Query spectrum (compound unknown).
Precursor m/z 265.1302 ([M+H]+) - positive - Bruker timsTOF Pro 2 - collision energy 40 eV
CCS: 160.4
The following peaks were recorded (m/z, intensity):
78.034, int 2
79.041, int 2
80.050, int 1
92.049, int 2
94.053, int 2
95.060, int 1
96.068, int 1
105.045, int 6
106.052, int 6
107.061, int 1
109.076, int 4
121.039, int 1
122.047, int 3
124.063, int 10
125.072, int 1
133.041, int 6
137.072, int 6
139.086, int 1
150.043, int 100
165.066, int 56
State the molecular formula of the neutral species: C12H16N4O3. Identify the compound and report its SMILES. COc1ncc(C)cc1NC(=O)NC1(C(N)=O)CC1.
